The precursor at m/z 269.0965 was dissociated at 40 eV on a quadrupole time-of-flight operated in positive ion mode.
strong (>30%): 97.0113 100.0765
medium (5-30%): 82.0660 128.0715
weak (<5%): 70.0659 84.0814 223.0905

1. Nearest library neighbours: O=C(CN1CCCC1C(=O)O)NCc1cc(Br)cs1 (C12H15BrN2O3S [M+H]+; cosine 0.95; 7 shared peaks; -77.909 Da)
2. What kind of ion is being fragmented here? [M+H]+
3. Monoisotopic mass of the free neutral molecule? 268.0882
4. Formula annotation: C12H16N2O3S
5. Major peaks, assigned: 128.0715 C6H10NO2+, 100.0765 C5H10NO+, 97.0113 C5H5S+
6. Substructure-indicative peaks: 70.0659 = pyrrolinium (proline/pyrrolidine immonium)
7. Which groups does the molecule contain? carboxylic acid, amide, tertiary amine, pyrrolidine, thiophene
8. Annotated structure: O=C(CN1CCCC1C(=O)O)NCc1cccs1
9. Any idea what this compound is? (2R)-1-({[(thiophen-2-yl)methyl]carbamoyl}methyl)pyrrolidine-2-carboxylic acid
